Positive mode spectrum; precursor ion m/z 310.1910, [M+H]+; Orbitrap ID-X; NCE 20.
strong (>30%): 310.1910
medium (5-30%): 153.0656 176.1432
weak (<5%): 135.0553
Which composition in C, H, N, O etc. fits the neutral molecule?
C19H23N3O
Annotated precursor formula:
C19H24N3O+
Give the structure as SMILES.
O=C(c1cc(C2CC2)[nH]n1)N1CCC(Cc2ccccc2)CC1
Title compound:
4-BENZYL-1-(3-CYCLOPROPYL-1H-PYRAZOLE-5-CARBONYL)PIPERIDINE
